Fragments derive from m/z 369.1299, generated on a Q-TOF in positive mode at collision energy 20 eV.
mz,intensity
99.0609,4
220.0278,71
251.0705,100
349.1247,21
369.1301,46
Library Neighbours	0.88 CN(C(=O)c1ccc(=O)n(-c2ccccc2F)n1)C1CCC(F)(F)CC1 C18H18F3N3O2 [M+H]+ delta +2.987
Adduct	[M+H]+
Neutral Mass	368.1215
Candidate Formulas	C17H21F5OS (-1.9 ppm), C9H21Cl2F3N8 (+2.1 ppm), C17H19ClF2N4O (+2.9 ppm), C16H29ClO3S2 (-5.5 ppm), C28H16O (+6.8 ppm); 111 CHNOPSFCl formulas within 10 ppm
Formula	C17H19ClF2N4O
Fragments	349.1247 C17H19ClFN4O+, 251.0705 C11H12ClN4O+, 220.0278 C10H7ClN3O+
Smiles	Cc1nn(-c2cccc(Cl)c2)nc1C(=O)N(C)C1CCC(F)(F)CC1
